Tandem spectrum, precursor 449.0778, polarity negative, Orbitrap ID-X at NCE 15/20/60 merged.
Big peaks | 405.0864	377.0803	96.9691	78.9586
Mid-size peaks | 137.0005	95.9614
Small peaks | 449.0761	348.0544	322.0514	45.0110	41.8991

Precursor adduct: [M-H]-. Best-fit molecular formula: C17H16FN6O6P. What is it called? Tedizolid phosphate. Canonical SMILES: C1(COP(=O)(O)O)CN(c2ccc(-c3ccc(-c4nnn(C)n4)nc3)c(F)c2)C(=O)O1.
